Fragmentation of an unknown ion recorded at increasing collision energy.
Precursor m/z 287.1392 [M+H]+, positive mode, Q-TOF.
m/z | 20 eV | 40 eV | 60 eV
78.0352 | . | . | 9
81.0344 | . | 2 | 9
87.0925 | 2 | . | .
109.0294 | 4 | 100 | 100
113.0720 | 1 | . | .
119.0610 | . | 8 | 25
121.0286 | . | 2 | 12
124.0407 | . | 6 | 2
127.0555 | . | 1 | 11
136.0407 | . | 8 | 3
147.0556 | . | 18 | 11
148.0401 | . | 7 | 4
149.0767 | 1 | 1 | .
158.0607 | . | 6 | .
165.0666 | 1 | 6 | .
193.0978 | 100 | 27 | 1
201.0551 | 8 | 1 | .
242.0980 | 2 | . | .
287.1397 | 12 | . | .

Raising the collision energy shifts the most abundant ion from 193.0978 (C10H13N2O2+) to 109.0294 (C6H5O2+).
Fragments	193.0978 C10H13N2O2+; 147.0556 C8H7N2O+; 127.0555 C10H7+; 121.0286 C7H5O2+; 119.0610 C7H7N2+; 109.0294 C6H5O2+
Formula	C16H18N2O3
Smiles	c1(C(=O)N2CCC(N)C2)occc1COc1ccccc1
